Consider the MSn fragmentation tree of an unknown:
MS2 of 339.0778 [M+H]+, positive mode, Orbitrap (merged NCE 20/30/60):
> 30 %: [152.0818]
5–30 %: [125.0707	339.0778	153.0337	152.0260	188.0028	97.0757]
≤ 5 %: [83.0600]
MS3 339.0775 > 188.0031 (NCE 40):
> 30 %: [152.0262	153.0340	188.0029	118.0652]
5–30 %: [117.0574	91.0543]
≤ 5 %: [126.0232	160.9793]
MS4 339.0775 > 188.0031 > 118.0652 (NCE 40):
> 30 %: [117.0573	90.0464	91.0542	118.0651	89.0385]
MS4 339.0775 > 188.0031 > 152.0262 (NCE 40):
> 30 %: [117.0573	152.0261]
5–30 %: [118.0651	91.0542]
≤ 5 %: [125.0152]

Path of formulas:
C15H17Cl2N4O+ -(C7H9N3O)-> C8H8Cl2N+ -(Cl2)-> C8H8N+
C15H17Cl2N4O+ -(C7H9N3O)-> C8H8Cl2N+ -(ClH)-> C8H7ClN+
{"formula": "C15H16Cl2N4O", "smiles": "Cn1ccnc(N2CCN(c3cccc(Cl)c3Cl)CC2)c1=O", "name": "3-[4-(2,3-dichlorophenyl)piperazin-1-yl]-1-methyl-1,2-dihydropyrazin-2-one"}
